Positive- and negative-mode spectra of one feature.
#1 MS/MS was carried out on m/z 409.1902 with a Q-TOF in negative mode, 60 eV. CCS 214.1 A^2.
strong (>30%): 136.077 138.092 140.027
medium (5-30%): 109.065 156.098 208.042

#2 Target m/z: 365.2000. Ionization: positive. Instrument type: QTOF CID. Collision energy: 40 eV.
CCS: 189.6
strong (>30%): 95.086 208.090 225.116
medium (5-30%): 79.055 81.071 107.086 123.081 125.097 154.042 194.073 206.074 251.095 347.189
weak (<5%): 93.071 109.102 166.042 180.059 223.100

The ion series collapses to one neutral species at 364.1920 from 409.1902 as [M+HCOO]-, 364.1927 from 365.2000 as [M+H]+.
What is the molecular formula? C20H29ClN2O2. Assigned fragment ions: from the [M+HCOO]- precursor, 140.027 C7H7ClN-, 138.092 C8H12NO-, 136.077 C8H10NO-, 109.065 C7H9O-. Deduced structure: Cc1ccc(Cl)cc1N1CCC(CNC(=O)CC2CCCCC2O)C1.
